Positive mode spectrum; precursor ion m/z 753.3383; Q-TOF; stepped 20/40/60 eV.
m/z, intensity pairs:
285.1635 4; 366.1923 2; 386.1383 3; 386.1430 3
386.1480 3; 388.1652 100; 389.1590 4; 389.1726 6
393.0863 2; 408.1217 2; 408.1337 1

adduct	[2M+Na]+
neutral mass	365.1739
formula	C21H23N3O3
rdbe	12
